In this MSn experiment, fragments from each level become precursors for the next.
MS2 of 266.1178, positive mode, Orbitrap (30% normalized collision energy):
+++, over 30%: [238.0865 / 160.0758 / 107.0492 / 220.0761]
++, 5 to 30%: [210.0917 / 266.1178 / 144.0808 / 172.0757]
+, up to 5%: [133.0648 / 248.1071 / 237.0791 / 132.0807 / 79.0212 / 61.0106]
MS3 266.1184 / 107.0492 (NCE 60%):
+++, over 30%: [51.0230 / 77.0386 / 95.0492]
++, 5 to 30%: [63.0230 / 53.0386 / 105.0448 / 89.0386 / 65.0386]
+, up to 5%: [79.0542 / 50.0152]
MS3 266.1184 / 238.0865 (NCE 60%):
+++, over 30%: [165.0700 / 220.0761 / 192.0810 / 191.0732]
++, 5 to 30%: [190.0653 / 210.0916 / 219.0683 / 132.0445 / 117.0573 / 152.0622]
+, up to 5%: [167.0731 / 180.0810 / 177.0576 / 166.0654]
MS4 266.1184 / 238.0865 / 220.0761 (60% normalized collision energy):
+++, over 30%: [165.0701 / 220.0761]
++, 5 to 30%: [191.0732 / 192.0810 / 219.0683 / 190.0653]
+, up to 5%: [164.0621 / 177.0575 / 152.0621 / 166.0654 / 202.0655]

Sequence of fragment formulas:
C17H16NO2+, minus C10H9NO gives C7H7O+
C17H16NO2+, minus C2H4 gives C15H12NO2+, minus H2O gives C15H10NO+
ADDUCT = [M+H]+
FORMULA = C17H15NO2
SMILES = CCOc1ccccc1C=C1C(=O)Nc2ccccc21
